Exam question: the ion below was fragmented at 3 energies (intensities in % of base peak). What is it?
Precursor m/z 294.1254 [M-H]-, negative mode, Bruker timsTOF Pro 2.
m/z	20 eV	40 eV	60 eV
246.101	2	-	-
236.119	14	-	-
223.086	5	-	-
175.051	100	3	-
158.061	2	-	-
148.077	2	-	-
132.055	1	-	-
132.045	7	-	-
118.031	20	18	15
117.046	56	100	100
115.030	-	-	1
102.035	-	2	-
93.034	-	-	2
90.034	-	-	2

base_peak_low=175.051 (C9H7N2O2-); base_peak_high=117.046 (C7H5N2-)
{"fragments": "236.119 C15H14N3-; 175.051 C9H7N2O2-; 118.031 C7H4NO-; 117.046 C7H5N2-", "formula": "C17H17N3O2", "smiles": "CNC(=O)COc1ccccc1CNc1ccc(C#N)cc1", "name": "2-(2-{[(4-cyanophenyl)amino]methyl}phenoxy)-N-methylacetamide"}
